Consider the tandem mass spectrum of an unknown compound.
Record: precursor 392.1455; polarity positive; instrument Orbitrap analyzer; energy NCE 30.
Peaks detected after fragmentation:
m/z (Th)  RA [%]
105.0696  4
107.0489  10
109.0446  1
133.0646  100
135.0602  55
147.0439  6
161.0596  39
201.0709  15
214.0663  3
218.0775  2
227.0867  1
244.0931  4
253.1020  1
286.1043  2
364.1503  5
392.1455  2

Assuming [M+H-H2O]+, what neutral mass results? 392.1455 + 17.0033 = 409.1488 Da.
The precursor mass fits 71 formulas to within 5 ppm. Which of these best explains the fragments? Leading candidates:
C24H21F2NO3 -0.4 ppm, 100%
C14H19F4N7O3 +0.6 ppm, 98%
C15H23F3N5O3P -0.7 ppm, 98%
Result: C24H21F2NO3 explains the most MS/MS signal at -0.4 ppm, RDBE 14.
Subformula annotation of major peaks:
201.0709 C13H10FO+, loss of C11H10FNO
161.0596 C10H9O2+, loss of C14H11F2N
135.0602 C9H8F+, loss of C15H12FNO2
133.0646 C9H9O+, loss of C15H11F2NO
107.0489 C7H7O+, loss of C17H13F2NO
Annotation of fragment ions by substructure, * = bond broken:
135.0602 *CCC(*)c1ccc(F)cc1
133.0646 *CCC(O)c1ccc(*)cc1
To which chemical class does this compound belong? Lactams / Beta lactams
Structure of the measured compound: Ezetimibe, C24H21F2NO3, O=C1C(CCC(O)c2ccc(F)cc2)C(c2ccc(O)cc2)N1c1ccc(F)cc1.
